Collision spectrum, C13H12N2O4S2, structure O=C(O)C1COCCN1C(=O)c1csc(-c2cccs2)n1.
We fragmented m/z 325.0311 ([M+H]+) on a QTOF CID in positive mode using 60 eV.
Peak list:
MINOR [<5%]: m/z 86.0613 / 94.9960 / 108.9990 / 138.9676
MODERATE [5-30%]: m/z 134.0067 / 165.9787 / 193.9735
MAJOR [>30%]: m/z 122.0069
Ion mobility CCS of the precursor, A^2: 169.8
